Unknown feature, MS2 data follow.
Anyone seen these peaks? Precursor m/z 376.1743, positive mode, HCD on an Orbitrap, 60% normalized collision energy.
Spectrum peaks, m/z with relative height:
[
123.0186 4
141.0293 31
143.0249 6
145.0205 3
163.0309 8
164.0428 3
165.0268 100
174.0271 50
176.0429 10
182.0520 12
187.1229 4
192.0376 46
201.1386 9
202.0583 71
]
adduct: [M+H]+
precursor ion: C19H21F3N5+
formula: C19H20F3N5
rdbe: 11
groups: aniline nitrogen; benzene ring; imidazole; pyrimidine; trifluoromethyl
smiles: CC(C)(C)c1nc2ccccc2n1C1CN(c2nccc(C(F)(F)F)n2)C1
